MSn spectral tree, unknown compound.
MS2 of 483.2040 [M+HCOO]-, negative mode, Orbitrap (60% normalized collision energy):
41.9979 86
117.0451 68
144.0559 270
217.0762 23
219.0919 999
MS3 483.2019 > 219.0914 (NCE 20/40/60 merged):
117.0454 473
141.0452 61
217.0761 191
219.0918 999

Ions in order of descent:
C28H27N4O4- -(C13H16N2O4)-> C15H11N2-
FORMULA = C27H26N4O2
SMILES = COCCn1cc(C(=O)NC(Cc2ccccc2)c2nc3ccccc3[nH]2)c2ccccc21
